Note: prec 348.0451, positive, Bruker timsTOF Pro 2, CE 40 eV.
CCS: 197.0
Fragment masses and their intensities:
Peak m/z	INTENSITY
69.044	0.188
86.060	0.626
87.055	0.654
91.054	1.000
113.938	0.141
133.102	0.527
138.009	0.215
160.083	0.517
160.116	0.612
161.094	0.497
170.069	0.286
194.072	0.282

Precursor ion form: [M+Na]+
Formula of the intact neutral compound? C13H15N3O3S2
What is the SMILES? Cc1nnc(NS(=O)(=O)c2cccc3c2OC(C)(C)C3)s1
